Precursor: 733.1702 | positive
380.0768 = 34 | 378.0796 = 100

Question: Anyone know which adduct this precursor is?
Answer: [2M+Na]+
Question: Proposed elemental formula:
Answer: C16H16ClF2N3O2
Question: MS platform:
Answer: Bruker timsTOF Pro 2
Question: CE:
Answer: 40 eV
Question: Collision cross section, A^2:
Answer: 246.4
